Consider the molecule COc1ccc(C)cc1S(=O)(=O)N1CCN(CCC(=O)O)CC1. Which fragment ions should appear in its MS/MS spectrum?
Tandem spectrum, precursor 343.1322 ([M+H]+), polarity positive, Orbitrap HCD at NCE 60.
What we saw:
116.070 100
99.091 96
97.076 57
70.065 48
74.060 39
91.054 32
149.044 29
56.049 23
256.061 18
115.062 17
93.070 14
57.057 13
